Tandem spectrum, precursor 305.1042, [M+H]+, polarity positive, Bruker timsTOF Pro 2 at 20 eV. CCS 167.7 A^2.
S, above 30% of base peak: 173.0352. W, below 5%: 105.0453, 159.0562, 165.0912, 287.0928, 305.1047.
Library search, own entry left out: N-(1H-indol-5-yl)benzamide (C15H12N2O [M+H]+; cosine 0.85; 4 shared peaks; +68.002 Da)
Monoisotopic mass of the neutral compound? 304.0960
What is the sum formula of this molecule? C17H12N4O2
What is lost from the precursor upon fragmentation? H2O (water) to 287.0928
Structure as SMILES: O=C(Nc1cccc2[nH]ccc12)c1cnc2ccccn2c1=O
